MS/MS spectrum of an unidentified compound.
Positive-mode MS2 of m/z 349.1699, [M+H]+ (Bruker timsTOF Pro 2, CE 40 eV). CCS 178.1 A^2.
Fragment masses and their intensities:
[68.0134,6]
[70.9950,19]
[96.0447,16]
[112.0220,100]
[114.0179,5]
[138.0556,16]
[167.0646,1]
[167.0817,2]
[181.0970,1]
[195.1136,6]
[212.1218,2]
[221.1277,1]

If [M+H]+ is correct, the neutral compound is 349.1699 - 1.0073 = 348.1626 Da.
Accurate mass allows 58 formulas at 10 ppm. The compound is C17H24N4O2S (+1.8 ppm, 8 rings plus double bonds).
Fragment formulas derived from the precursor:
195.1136 C10H15N2O2+, loss of C7H10N2S
138.0556 C7H8NO2+, loss of C10H17N3S
112.0220 C5H6NS+, loss of C12H19N3O2
96.0447 C5H6NO+, loss of C12H19N3OS
68.0134 C3H2NO+, loss of C14H23N3OS
Top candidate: 1-(3-ethyl-5-methyl-1,2-oxazole-4-carbonyl)-4-[(2-methyl-1,3-thiazol-4-yl)methyl]-1,4-diazepane, C17H24N4O2S, SMILES CCc1noc(C)c1C(=O)N1CCCN(Cc2csc(C)n2)CC1
